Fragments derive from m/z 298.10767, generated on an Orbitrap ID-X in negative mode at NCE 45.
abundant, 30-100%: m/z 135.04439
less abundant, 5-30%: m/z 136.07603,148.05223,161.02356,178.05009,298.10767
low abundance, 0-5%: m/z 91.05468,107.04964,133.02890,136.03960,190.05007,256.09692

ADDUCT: [M-H]-
FORMULA: C17H17NO4
SMILES: O=C(C=Cc1ccc(O)c(O)c1)NCCc1ccc(O)cc1
NAME: n-trans-caffeoyltyramine
REPORTED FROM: Lycium chinense, Limoniastrum guyonianum and others
